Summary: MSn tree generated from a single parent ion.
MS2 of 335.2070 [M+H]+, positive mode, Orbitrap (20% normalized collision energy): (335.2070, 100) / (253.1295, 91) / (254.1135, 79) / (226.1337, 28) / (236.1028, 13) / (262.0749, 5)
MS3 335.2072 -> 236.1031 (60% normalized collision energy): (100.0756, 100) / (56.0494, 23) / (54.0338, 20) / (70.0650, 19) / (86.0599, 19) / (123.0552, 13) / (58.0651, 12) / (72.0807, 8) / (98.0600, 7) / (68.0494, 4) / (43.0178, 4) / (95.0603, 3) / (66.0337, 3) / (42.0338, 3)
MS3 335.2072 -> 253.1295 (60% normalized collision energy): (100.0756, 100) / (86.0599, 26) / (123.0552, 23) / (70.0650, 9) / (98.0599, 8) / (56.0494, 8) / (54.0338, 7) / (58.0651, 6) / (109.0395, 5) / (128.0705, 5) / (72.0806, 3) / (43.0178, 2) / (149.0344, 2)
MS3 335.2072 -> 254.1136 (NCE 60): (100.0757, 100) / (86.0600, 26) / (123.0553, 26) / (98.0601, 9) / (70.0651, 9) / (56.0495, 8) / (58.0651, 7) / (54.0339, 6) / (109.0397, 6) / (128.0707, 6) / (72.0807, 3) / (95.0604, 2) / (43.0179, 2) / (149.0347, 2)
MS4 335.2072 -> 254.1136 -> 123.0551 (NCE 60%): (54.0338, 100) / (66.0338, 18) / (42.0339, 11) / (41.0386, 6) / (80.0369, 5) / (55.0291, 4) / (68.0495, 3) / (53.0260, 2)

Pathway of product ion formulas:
C17H27N4O3+ -(C6H13N)-> C11H14N3O3+
C17H27N4O3+ -(C6H10)-> C11H17N4O3+
formula	C17H26N4O3
smiles	Cc1cc(C(=O)N2CCOCC2)nn1CC(=O)NC1CCCCC1
